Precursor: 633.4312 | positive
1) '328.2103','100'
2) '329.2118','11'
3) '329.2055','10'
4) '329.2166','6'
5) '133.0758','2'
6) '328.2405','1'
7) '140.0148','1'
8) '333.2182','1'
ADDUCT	[2M+Na]+
NEUTRAL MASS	305.2216
FORMULA	C16H27N5O
SMILES	C1CCC(Cn2nc(C)nc2C)CN1CCN1CCCC1=O
INSTRUMENT	Bruker timsTOF Pro 2
COLLISION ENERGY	60 eV
CCS	247.5
